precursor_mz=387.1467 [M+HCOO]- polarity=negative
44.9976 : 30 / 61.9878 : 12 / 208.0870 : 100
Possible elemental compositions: C21H18N4O (+1.3 ppm), C13H19F5N4O (+1.7 ppm), C17H23FO6 (+1.8 ppm), C11H16F2N10O (+2.4 ppm), C21H26S2 (+2.6 ppm); 30 CHNOPSFCl formulas within 5 ppm. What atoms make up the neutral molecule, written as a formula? C21H18N4O. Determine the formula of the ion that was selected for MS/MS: C22H19N4O3-. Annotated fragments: 208.0870 C13H10N3-. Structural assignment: O=C(NCc1ccccc1)Nc1c(-c2ccccc2)nc2ccccn12. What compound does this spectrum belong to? 1-BENZYL-3-{2-PHENYLIMIDAZO[1,2-A]PYRIDIN-3-YL}UREA. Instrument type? Orbitrap ID-X. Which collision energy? NCE 60.
